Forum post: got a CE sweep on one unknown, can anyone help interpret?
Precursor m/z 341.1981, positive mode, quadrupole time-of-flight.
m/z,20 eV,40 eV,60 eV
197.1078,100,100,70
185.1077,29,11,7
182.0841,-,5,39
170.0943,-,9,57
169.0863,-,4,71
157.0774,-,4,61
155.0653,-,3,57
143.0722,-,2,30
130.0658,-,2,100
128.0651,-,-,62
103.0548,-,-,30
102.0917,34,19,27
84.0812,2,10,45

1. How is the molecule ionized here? [M+H]+
2. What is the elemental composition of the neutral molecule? C19H24N4O2
3. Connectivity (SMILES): n1(-c2ccc(CNC(=O)N3CCCC3CO)cc2)ccc(C2CC2)n1
4. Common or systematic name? N-{[4-(3-cyclopropyl-1H-pyrazol-1-yl)phenyl]methyl}-2-(hydroxymethyl)pyrrolidine-1-carboxamide
